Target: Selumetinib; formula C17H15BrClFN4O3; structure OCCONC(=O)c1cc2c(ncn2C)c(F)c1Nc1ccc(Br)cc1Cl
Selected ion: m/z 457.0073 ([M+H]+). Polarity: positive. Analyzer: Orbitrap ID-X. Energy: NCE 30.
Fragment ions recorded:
457.0079 11 C17H16BrClFN4O3+
394.9710 38 C15H10BrClFN4O+
379.9593 9 C15H9BrClFN3O+
361.0100 33
301.0418 100
203.9212 25 C6H4BrClN+
180.0568 9 C8H7FN3O+
165.0695 43
72.0804 25
